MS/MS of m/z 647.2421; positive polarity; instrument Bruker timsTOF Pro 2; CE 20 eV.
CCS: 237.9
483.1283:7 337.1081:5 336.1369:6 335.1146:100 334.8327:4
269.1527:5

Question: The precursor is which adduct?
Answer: [2M+Na]+
Question: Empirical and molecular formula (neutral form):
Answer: C13H20N4O3S
